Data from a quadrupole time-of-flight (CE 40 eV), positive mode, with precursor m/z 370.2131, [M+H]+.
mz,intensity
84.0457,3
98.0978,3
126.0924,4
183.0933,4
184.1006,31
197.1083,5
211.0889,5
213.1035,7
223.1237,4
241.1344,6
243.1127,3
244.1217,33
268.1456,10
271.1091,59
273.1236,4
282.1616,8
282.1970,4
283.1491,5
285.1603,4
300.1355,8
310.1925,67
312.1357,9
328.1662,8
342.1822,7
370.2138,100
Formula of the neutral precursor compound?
C21H27N3O3
In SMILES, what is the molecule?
CCCN(C(=O)c1ccc(-n2nc(C)c(CCC(=O)O)c2C)cc1)C1CC1
